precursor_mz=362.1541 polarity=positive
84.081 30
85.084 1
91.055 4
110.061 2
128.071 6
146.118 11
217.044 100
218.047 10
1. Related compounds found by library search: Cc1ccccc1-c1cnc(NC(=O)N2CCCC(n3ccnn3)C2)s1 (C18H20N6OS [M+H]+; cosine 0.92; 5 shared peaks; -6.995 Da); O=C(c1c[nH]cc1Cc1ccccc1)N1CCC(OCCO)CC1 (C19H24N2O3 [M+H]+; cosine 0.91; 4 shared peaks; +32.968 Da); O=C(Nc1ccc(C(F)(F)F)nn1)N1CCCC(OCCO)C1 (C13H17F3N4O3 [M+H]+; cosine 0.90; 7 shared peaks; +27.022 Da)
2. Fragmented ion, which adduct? [M+H]+
3. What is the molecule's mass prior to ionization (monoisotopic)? 361.1460
4. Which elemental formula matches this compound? C18H23N3O3S
5. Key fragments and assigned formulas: 217.044 C11H9N2OS+, 146.118 C7H16NO2+, 128.071 C6H10NO2+, 91.055 C7H7+, 84.081 C5H10N+
6. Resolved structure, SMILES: c1ccccc1Cc1cnc(NC(=O)N2CCCC(OCCO)C2)s1
7. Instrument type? Bruker timsTOF Pro 2
8. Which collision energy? 40 eV
9. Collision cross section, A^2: 186.2
